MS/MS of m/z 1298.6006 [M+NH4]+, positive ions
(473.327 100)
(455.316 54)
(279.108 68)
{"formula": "C59H92O30", "fragments": "279.108 C11H19O8+", "class": "Prenol lipids / Terpene glycosides", "smiles": "OC1C(C)OC(OC(=O)C23CCC4(C)C(=CCC5C6(C)CC(O)C(OC7OC(C(=O)O)C(O)C(O)C7O)C(C)(C(=O)O)C6CCC54C)C2CC(C)(C)CC3O)C(OC2OC(C)C(O)C(OC3OCC(O)(CO)C3OC3OC(CO)C(O)C(O)C3O)C2O)C1O", "instrument": "Orbitrap ID-X", "collision_energy": "20% (normalized)"}
